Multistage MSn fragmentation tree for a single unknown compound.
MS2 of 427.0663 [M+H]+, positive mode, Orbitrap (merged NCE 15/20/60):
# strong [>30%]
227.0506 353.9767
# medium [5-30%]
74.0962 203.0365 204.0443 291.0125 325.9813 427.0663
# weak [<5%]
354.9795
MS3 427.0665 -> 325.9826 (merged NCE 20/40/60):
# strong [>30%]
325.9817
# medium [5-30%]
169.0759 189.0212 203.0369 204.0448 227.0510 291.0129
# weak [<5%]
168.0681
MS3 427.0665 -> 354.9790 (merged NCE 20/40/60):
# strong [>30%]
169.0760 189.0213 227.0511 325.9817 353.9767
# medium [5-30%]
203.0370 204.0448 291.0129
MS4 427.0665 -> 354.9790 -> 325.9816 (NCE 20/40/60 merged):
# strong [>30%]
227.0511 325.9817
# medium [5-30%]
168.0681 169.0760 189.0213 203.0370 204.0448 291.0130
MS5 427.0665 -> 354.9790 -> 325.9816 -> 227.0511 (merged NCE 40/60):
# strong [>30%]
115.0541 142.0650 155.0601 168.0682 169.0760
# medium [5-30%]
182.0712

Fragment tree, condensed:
C17H20ClN4O3S2+ -(C5H11NO)-> C12H9ClN3O2S2+
{"formula": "C17H19ClN4O3S2", "smiles": "CCN(CC)C(=O)CSc1ncc2c(n1)-c1cc(Cl)ccc1N(C)S2(=O)=O"}
